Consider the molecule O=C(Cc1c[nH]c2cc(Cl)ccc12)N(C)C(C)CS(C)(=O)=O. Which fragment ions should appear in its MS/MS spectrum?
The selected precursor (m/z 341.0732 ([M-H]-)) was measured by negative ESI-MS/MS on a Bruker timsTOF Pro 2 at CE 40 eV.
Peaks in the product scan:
Dominant: 78.9860 [CH3O2S-]	164.0275 [C9H7ClN-]	221.0486 [C11H10ClN2O-]
Intermediate: 63.9624 [O2S-]	93.0018 [C2H5O2S-]	162.0117 [C9H5ClN-]	191.0371 [C10H8ClN2-]	219.0331 [C11H8ClN2O-]	261.0799 [C14H14ClN2O-]
CCS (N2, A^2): 171.5
